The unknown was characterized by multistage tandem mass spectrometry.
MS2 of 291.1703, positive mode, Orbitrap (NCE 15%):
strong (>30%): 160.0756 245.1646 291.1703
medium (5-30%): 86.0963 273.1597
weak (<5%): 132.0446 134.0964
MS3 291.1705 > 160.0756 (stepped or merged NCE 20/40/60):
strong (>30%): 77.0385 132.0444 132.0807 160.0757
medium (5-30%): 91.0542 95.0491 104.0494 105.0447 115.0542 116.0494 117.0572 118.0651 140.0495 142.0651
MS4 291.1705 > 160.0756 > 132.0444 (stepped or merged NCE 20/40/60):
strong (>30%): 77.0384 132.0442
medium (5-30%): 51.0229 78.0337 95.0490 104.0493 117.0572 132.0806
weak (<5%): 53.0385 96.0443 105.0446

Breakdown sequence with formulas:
C16H23N2O3+ -(C6H13NO2)-> C10H10NO+ -(C2H4)-> C8H6NO+
Adduct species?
[M+H]+
Molecular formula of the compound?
C16H22N2O3
Propose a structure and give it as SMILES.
CCC(C)C(NC(=O)N1CCCc2ccccc21)C(=O)O
